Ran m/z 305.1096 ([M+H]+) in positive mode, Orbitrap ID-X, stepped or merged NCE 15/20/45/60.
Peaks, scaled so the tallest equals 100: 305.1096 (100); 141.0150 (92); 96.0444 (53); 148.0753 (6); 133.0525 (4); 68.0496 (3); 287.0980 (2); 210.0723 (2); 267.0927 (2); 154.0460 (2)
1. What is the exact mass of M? 304.1023
2. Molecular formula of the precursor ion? C16H15F2N2O2+
3. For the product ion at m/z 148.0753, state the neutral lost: C7H5F2NO
4. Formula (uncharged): C16H14F2N2O2
5. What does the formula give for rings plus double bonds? 10
6. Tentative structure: c1ncccc1OCC1CN(C(=O)c2c(F)cccc2F)C1
